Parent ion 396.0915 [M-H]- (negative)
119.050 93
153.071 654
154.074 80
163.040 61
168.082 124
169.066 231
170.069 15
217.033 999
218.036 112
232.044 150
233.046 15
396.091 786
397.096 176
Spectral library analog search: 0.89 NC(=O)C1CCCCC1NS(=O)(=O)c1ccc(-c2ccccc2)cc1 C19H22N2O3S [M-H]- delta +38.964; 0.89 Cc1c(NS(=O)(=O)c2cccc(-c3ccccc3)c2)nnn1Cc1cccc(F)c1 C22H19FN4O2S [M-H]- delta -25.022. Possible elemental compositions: C21H19NO5S (+1.0 ppm), C12H16N9O5P (-6.1 ppm), C16H25ClFNO3S2 (+9.9 ppm); 170 CHNOPSFCl formulas within 10 ppm. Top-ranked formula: C21H19NO5S. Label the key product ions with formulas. 232.044 C12H10NO2S-; 217.033 C12H9O2S-; 163.040 C9H7O3-; 153.071 C12H9-; 119.050 C8H7O-. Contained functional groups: carboxylic acid, phenol, sulfonamide, benzene ring. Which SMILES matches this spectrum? O=C(O)C(Cc1ccc(O)cc1)NS(=O)(=O)c1ccc(-c2ccccc2)cc1. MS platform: Bruker timsTOF Pro 2. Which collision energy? 20/40/60 eV combined. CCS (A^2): 199.2.
